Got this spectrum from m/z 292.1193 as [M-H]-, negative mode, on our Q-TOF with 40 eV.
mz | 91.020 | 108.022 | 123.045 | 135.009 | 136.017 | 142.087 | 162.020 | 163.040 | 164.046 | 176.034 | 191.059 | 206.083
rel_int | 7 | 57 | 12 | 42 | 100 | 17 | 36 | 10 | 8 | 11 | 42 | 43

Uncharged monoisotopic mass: 293.1263. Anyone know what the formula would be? C15H19NO5. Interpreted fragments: 206.083 C11H12NO3-; 191.059 C10H9NO3-; 136.017 C7H4O3-; 135.009 C7H3O3-; 108.022 C6H4O2-. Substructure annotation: carboxylic acid, amide, phenol, methoxy, benzene ring. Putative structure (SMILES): COc1ccc(C(=O)N(CC(C)C(=O)O)C2CC2)c(O)c1.
